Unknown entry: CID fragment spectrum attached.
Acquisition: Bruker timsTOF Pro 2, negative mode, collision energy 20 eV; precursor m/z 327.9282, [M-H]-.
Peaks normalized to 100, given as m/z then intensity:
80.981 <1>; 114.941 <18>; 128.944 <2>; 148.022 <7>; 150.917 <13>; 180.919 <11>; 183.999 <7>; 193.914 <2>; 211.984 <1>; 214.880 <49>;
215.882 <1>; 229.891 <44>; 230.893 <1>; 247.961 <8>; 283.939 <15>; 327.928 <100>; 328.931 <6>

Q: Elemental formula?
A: C9H9Cl2NO4S2
Q: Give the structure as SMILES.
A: O=C(O)C1CC(NS(=O)(=O)c2cc(Cl)sc2Cl)C1
